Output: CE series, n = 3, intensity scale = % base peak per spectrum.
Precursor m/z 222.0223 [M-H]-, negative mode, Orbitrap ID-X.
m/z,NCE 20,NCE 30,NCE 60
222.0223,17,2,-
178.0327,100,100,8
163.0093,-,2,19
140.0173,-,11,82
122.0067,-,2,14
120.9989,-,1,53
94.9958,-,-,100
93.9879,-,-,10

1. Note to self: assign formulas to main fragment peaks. 178.0327 C9H8NOS-, 163.0093 C8H5NOS-, 140.0173 C6H6NOS-, 122.0067 C6H4NS-, 120.9989 C6H3NS-
2. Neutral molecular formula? C10H9NO3S
3. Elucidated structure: CC1Sc2ccc(C(=O)O)cc2NC1=O
4. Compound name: 2-methyl-3-oxo-3,4-dihydro-2H-1,4-benzothiazine-6-carboxylic acid
